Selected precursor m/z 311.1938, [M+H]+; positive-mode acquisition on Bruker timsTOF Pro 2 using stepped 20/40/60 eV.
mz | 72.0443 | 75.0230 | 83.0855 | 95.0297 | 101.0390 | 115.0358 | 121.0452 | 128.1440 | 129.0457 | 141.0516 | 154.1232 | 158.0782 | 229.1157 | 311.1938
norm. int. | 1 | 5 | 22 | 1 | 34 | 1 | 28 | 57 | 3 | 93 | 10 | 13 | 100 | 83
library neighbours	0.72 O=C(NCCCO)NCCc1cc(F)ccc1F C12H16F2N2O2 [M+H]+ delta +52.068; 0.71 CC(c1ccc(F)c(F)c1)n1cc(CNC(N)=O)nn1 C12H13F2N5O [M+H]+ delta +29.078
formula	C17H24F2N2O
fragments	229.1157 C11H15F2N2O+, 141.0516 C8H7F2+, 128.1440 C8H18N+
rdbe	6
smiles	O=C(NCCc1c(F)cccc1F)N(CC)C1CCCCC1
name	3-cyclohexyl-1-[2-(2,6-difluorophenyl)ethyl]-3-ethylurea
